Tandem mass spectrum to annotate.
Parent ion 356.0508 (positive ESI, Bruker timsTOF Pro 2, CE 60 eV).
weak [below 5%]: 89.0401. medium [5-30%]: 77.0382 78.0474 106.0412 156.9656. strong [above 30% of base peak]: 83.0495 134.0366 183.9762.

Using [M+H]+, the arithmetic 356.0508 - 1.0073 gives 355.0435 Da for M.
Allowing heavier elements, C15H18BrNO4 fits at +4.5 ppm (RDBE 7).
My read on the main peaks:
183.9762 C7H7BrN+, loss of C8H12O4
156.9656 C6H6Br+, loss of C9H13NO4
134.0366 C8H6O2+, loss of C7H13BrNO2
106.0412 C7H6O+, loss of C8H13BrNO3
83.0495 C5H7O+, loss of C10H12BrNO3
78.0474 C6H6+, loss of C9H13BrNO4
77.0382 C6H5+, loss of C9H14BrNO4; phenyl
Structural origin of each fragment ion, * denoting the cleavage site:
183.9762 *NC(*)c1ccccc1Br
156.9656 *c1ccccc1Br
134.0366 *c1ccccc1C(*)C(=O)O
78.0474 *c1ccccc1*
Spectrum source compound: CC1CC(C(=O)NC(C(=O)O)c2ccccc2Br)C(C)O1, C15H18BrNO4.
